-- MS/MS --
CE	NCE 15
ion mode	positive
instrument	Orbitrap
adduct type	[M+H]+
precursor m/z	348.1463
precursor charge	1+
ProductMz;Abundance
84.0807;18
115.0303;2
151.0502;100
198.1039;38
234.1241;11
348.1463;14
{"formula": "C16H18FN5O3", "smiles": "O=c1cc(C)ncn1CC(=O)N1CCC(Oc2ncc(F)cn2)CC1"}
